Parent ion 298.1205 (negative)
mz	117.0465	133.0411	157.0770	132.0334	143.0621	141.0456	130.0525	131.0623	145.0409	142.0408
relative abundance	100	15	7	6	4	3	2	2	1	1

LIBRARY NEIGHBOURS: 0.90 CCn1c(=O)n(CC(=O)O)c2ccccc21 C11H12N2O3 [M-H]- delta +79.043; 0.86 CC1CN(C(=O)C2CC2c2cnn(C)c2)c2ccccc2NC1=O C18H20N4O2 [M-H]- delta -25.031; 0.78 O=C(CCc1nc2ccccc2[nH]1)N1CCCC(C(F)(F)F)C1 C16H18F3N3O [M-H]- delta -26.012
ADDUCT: [M-H]-
NEUTRAL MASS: 299.1270
CANDIDATE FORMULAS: C11H20F3N3OS (-0.5 ppm), C16H17N3O3 (+2.6 ppm), C14H22NO4P (-2.9 ppm), C12H21F3NO2P (+5.3 ppm), C9H14FN9O2 (+7.8 ppm); 31 CHNOPSFCl formulas within 10 ppm
FORMULA: C16H17N3O3
SMILES: Cc1noc(C)c1C(=O)N1CC(C)C(=O)Nc2ccccc21
INSTRUMENT: Bruker timsTOF Pro 2
COLLISION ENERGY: 60 eV
CCS: 166.5
